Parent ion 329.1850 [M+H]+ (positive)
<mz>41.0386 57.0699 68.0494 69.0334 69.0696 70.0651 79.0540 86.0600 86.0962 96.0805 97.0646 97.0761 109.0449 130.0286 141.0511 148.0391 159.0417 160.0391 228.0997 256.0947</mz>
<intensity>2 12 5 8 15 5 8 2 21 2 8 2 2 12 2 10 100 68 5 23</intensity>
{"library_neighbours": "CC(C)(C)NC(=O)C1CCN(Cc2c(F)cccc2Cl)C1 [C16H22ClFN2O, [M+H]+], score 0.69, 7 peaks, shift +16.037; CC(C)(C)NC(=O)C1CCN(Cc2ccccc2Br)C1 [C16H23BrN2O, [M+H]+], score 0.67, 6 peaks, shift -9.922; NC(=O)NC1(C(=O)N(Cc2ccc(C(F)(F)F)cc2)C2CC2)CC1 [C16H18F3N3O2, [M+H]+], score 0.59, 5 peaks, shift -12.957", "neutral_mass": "328.1787", "candidate_formulas": "C11H28N4O5S (-1.0 ppm), C14H24F4N2O2 (+1.0 ppm), C19H24N2O3 (-3.0 ppm), C13H29ClN2O5 (+3.7 ppm); 17 CHNOPSFCl formulas within 5 ppm", "formula": "C19H24N2O3", "fragments": "160.0391 C9H6NO2+; 148.0391 C8H6NO2+; 130.0286 C8H4NO+; 86.0962 C5H12N+; 79.0540 C6H7+; 69.0696 C5H9+; 69.0334 C4H5O+; 57.0699 C4H9+", "diagnostic_ions": "57.0699 = butyl cation", "smiles": "O=C(CCCCCN1C(=O)c2ccccc2C1=O)NC1CCCC1", "instrument": "Orbitrap ID-X", "collision_energy": "60% (normalized)"}
